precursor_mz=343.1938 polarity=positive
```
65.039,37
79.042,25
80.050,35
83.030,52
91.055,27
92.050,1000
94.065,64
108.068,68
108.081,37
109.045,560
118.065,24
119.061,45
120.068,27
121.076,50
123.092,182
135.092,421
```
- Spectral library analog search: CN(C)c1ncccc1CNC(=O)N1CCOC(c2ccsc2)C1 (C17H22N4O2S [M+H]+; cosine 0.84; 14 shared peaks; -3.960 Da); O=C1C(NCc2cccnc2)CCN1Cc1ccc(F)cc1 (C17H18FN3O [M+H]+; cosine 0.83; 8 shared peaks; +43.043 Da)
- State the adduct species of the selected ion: [M+H]+
- Monoisotopic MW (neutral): 342.1856
- Which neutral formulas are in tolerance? C11H25ClF2N8 (+1.9 ppm), C19H23FN4O (+2.7 ppm), C15H29ClF2N2O2 (-6.0 ppm); 41 CHNOPSFCl formulas within 10 ppm
- Elemental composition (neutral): C19H23FN4O
- Which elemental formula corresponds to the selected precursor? C19H24FN4O+
- Any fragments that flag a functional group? 109.045 = fluorobenzyl; 91.055 = benzyl/tropylium
- Any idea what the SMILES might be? CN(C)c1ncccc1CNC(=O)N(Cc1ccccc1F)C1CC1
- MS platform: Bruker timsTOF Pro 2
- Which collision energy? 60 eV
- CCS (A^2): 179.3
